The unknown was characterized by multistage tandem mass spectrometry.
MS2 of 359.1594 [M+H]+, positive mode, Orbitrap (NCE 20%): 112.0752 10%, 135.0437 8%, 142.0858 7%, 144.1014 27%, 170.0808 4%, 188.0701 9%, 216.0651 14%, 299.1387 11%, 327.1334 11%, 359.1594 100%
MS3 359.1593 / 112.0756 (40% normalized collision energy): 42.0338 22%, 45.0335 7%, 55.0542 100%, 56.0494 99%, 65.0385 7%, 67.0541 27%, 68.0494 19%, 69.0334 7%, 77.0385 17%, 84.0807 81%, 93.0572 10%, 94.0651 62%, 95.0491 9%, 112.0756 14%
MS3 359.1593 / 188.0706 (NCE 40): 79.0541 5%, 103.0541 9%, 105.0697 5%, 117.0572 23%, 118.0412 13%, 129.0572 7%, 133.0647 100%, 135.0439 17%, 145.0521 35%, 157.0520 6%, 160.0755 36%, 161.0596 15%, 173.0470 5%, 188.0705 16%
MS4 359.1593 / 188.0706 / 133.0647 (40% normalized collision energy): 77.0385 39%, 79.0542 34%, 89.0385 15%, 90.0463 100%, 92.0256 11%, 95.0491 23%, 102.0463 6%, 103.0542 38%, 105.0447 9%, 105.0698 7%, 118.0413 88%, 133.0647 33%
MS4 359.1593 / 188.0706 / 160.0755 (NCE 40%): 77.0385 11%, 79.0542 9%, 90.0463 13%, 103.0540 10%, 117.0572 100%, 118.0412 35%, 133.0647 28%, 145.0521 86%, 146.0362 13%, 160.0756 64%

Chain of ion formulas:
C19H23N2O5+, minus C13H13NO4 gives C6H10NO+
C19H23N2O5+, minus C8H13NO3 gives C11H10NO2+, minus C2HNO gives C9H9O+
C19H23N2O5+, minus C8H13NO3 gives C11H10NO2+, minus CO gives C10H10NO+
Q: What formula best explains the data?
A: C19H22N2O5
Q: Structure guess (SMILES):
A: c1(-c2cc(CC(=O)N3CCC(C(=O)OC)CC3)no2)ccc(OC)cc1
